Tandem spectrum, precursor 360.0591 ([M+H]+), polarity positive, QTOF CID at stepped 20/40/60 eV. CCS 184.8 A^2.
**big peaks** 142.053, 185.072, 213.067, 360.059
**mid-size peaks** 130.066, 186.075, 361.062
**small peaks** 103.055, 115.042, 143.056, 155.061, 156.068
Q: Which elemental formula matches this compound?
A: C15H13N5O2S2
Q: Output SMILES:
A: CSc1nnc(NC(=O)c2nn(-c3cccc(C)c3)ccc2=O)s1
